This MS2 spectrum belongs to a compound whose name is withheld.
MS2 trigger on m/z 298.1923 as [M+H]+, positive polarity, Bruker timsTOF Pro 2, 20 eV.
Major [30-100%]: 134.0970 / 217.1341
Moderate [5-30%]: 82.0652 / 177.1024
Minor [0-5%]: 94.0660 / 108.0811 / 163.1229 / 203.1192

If [M+H]+ is correct, the neutral compound is 298.1923 - 1.0073 = 297.1850 Da.
Elemental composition C18H23N3O (+3.1 ppm, RDBE 9), picked from 14 formulas within 10 ppm.
Peak-by-peak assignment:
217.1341 C13H17N2O+, loss of C5H7N
177.1024 C10H13N2O+, loss of C8H11N
163.1229 C10H15N2+, loss of C8H9NO
134.0970 C9H12N+, loss of C9H12N2O
82.0652 C5H8N+, loss of C13H16N2O
Identity: 3-[2-(1-methyl-1H-pyrrol-2-yl)pyrrolidin-1-yl]-N-phenylpropanamide, C18H23N3O, structure Cn1cccc1C1CCCN1CCC(=O)Nc1ccccc1.
